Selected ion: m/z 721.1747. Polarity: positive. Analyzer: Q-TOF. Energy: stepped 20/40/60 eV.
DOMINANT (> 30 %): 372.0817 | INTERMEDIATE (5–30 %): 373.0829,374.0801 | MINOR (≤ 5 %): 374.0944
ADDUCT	[2M+Na]+
NEUTRAL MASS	349.0919
FORMULA	C16H19N3O2S2
PRECURSOR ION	C32H38N6NaO4S4+
